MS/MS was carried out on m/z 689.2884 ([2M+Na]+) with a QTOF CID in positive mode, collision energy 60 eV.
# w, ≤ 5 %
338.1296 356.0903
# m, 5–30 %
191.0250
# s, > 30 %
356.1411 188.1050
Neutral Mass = 333.1511
Formula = C17H23N3O2S
Fragments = 338.1296 C17H21N3NaOS+, 191.0250 C7H8N2NaOS+, 188.1050 C10H15NNaO+
Smiles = Cc1ccc(CN(CCO)C(=O)NCc2nc(C)sc2C)cc1
Name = 3-[(2,5-dimethyl-1,3-thiazol-4-yl)methyl]-1-(2-hydroxyethyl)-1-[(4-methylphenyl)methyl]urea
